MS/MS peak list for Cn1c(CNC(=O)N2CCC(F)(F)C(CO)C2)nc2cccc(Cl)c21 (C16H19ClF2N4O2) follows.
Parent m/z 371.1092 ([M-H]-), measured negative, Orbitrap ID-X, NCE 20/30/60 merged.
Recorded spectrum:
          mz       height
     371.109           30
     351.102           20
     321.092            5
     301.086            6
     220.027           42
     188.054            5
     187.051            4
     165.022           34
     162.059          100
     130.067            4
      80.050            4
      41.998            5
